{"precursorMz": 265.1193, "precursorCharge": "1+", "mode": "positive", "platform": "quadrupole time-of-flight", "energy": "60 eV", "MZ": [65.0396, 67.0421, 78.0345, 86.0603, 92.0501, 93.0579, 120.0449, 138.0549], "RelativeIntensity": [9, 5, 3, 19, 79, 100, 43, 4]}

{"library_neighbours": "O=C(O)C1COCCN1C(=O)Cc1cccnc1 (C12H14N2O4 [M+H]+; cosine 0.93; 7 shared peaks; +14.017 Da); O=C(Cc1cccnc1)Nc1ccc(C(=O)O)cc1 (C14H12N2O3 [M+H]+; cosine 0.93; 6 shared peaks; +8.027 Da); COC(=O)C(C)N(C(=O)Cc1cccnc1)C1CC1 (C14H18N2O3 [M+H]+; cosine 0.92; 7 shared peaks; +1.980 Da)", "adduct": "[M+H]+", "formula": "C13H16N2O4", "precursor_ion": "C13H17N2O4+", "rdbe": "7", "name": "2-{4-[2-(pyridin-3-yl)acetyl]morpholin-3-yl}acetic acid", "smiles": "O=C(O)CC1COCCN1C(=O)Cc1cccnc1"}
